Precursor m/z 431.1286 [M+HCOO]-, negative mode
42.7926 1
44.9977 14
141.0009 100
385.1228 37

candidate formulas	C14H21F3N2O7 (+0.8 ppm), C20H22N2O4S (+1.0 ppm), C14H28Cl2N4O2S (-1.6 ppm), C17H26ClF3O2S (+2.5 ppm); 69 CHNOPSFCl formulas within 5 ppm
formula	C20H22N2O4S
smiles	CN(C)C(=O)c1cccc(C(=O)NC2CC(S(=O)(=O)c3ccccc3)C2)c1
name	N1,N1-dimethyl-N3-[(1r,3r)-3-(benzenesulfonyl)cyclobutyl]benzene-1,3-dicarboxamide
instrument	Orbitrap ID-X
collision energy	20% (normalized)
